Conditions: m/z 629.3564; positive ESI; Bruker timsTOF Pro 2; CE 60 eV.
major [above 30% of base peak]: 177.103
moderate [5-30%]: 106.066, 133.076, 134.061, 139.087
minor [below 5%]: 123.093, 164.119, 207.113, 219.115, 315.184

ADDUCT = [2M+H]+
FORMULA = C17H22N4O2
FRAGMENTS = 177.103 C10H13N2O+; 139.087 C7H11N2O+; 134.061 C8H8NO+; 133.076 C8H9N2+; 106.066 C7H8N+
SMILES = Cc1cnc(C(=O)N2CCOCC2c2c(C)n[nH]c2C)c(C)c1
